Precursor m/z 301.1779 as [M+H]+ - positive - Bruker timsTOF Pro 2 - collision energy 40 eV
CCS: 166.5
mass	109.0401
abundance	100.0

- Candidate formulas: C15H20N6O (+2.5 ppm), C13H25N4O2P (-3.0 ppm), C19H24O3 (-6.4 ppm); 22 CHNOPSFCl formulas within 10 ppm
- What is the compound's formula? C15H20N6O
- Identify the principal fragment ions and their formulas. 109.0401 C5H5N2O+
- Groups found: amide, pyrazole
- Which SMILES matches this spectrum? Cc1ccc(N2CCCN(C(=O)c3cnn(C)c3)CC2)nn1
- Exam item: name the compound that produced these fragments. 1-(1-methyl-1H-pyrazole-4-carbonyl)-4-(6-methylpyridazin-3-yl)-1,4-diazepane
